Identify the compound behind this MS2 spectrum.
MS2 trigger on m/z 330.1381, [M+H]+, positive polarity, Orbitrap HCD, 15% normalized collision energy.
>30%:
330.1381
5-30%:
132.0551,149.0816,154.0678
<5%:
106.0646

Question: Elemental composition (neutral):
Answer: C16H19N5OS
Question: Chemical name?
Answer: 4-(methylsulfanyl)-2-(1H-pyrrol-1-yl)-N-([1,2,4]triazolo[4,3-a]pyridin-3-ylmethyl)butanamide
Question: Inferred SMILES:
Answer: CSCCC(C(=O)NCc1nnc2ccccn12)n1cccc1
